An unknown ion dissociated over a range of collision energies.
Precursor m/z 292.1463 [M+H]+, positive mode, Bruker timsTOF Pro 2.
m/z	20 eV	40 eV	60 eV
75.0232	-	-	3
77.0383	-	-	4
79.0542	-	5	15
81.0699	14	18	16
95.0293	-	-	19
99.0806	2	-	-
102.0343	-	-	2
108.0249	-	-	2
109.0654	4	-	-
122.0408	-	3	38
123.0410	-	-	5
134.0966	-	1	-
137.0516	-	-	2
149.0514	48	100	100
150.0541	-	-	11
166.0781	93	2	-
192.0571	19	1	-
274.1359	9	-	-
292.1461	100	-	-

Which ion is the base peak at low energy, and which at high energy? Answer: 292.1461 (C15H19FN3O2+) and 149.0514 (C8H6FN2+), respectively.
Q: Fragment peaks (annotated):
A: 192.0571 C9H7FN3O+, 166.0781 C8H9FN3+, 149.0514 C8H6FN2+, 81.0699 C6H9+, 79.0542 C6H7+
Q: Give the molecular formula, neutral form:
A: C15H18FN3O2
Q: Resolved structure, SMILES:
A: CC(O)(C(=O)NCc1nc2cc(F)ccc2[nH]1)C1CCC1
Q: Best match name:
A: 2-cyclobutyl-N-[(5-fluoro-1H-1,3-benzodiazol-2-yl)methyl]-2-hydroxypropanamide
